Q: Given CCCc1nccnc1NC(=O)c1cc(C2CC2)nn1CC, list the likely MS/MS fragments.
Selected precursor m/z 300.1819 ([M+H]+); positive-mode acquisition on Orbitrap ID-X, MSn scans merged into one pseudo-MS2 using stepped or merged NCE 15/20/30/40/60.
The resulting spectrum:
300.1816	100 = C16H22N5O+
137.1072	37 = C8H13N2+
153.0658	30
163.0865	26 = C9H11N2O+
81.0446	21 = C4H5N2+
109.0759	20 = C6H9N2+
95.0491	19
121.0759	7 = C7H9N2+
282.1714	7 = C16H20N5+
164.0818	6 = C8H10N3O+
106.0525	5 = C6H6N2+
80.0494	4 = C5H6N+
135.0552	4 = C7H7N2O+
53.0022	4
99.0553	4
119.0603	4 = C7H7N2+
135.0916	3 = C8H11N2+
105.0447	3 = C6H5N2+
53.0386	3
181.0972	3
